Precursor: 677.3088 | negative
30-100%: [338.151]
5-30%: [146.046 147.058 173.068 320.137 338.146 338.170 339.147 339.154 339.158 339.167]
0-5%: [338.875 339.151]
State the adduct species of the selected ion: [2M-H]-
MolecularFormula: C19H21N3O3
Major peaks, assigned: 338.151 C19H20N3O3-, 147.058 C8H7N2O-
Candidate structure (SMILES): CC(NC(=O)c1ccc2[nH]c(=O)n(C)c2c1)C(O)Cc1ccccc1
Instrument: Bruker timsTOF Pro 2
Energy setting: 60 eV
CCS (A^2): 268.0
